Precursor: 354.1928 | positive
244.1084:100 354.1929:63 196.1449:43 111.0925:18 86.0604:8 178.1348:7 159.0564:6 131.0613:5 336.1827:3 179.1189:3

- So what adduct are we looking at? [M+H]+
- Candidate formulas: C19H23N5O2 (+1.0 ppm), C16H24FN5O3 (-2.2 ppm), C19H31NOS2 (+2.3 ppm), C16H27ClF3N3 (+2.7 ppm), C14H24ClN9 (+3.4 ppm); 34 CHNOPSFCl formulas within 10 ppm
- Which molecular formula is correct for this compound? C19H23N5O2
- Formula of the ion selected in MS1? C19H24N5O2+
- Annotated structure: Cc1nn(C)c(C)c1C1OCCC1NC(=O)Cc1ccc2[nH]ncc2c1
- Which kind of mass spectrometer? Bruker timsTOF Pro 2
- Which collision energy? 20 eV
- Collision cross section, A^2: 183.6
